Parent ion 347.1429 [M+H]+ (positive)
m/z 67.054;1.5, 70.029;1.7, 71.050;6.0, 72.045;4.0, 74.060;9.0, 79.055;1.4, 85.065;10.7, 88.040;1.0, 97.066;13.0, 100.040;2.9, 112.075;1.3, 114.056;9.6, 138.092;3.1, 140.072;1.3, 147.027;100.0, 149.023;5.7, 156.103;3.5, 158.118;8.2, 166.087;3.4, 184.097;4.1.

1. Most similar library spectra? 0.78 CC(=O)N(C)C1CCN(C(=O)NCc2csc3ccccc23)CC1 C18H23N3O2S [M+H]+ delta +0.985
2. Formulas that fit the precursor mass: C18H22N2O3S (+1.5 ppm), C19H15FN6 (+4.0 ppm), C13H28FO5PS (-6.6 ppm); 78 CHNOPSFCl formulas within 10 ppm
3. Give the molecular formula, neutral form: C18H22N2O3S
4. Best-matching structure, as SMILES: O=C(NCc1csc2ccccc12)N1CCOC(C2CCCO2)C1
5. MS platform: Bruker timsTOF Pro 2
6. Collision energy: 40 eV
7. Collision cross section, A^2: 176.4
